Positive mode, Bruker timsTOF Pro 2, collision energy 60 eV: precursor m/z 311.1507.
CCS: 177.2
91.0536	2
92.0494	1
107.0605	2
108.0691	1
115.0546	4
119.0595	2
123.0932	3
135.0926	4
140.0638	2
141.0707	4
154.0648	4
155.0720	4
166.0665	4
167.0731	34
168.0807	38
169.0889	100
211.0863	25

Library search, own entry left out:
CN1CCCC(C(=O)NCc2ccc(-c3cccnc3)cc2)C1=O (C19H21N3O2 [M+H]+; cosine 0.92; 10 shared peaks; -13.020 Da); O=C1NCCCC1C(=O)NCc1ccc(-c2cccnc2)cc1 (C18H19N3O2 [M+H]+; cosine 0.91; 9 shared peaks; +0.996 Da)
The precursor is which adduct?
[M+H]+
Which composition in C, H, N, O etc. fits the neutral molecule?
C17H18N4O2
Candidate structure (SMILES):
O=C1CN(C(=O)NCc2ccc(-c3cccnc3)cc2)CCN1
